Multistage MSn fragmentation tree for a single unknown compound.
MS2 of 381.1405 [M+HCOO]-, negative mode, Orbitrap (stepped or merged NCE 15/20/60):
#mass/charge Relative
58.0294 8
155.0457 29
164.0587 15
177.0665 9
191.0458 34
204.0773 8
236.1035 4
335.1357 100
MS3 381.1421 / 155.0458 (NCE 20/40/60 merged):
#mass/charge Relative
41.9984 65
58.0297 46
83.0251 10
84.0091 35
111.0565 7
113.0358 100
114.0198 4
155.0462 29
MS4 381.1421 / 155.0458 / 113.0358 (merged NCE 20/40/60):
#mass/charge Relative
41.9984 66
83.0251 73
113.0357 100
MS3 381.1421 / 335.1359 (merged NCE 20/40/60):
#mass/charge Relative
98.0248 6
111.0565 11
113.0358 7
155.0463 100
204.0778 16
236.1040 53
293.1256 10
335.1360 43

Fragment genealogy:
C16H21N4O7-, minus C10H14N2O4 gives C6H7N2O3-, minus C2H2O gives C4H5N2O2-
C16H21N4O7-, minus CH2O2 gives C15H19N4O5-
Question: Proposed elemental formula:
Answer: C15H20N4O5
Question: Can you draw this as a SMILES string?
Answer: CNC(=O)c1ccc(OC)c(NC(=O)CNC(=O)CNC(C)=O)c1
